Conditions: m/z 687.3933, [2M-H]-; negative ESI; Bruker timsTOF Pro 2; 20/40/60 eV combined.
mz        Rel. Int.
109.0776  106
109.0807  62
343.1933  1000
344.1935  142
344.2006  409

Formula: C19H25FN4O
Precursor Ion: C38H49F2N8O2-
Smiles: c1(C(=O)NC2CCN(Cc3ccc(F)cc3)CC2)cc(C(C)C)[nH]n1
Name: N-{1-[(4-fluorophenyl)methyl]piperidin-4-yl}-5-(propan-2-yl)-1H-pyrazole-3-carboxamide
